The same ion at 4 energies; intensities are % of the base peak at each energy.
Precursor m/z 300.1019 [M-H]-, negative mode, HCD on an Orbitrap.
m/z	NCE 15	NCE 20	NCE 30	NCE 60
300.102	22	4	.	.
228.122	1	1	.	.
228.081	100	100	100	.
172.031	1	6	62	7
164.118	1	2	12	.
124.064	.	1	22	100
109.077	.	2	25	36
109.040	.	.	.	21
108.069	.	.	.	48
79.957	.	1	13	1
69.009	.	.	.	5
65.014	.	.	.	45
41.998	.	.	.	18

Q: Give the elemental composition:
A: C12H19N3O4S
Q: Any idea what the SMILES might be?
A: CC(C)c1ncc(S(=O)(=O)N(CCC(=O)O)C2CC2)[nH]1
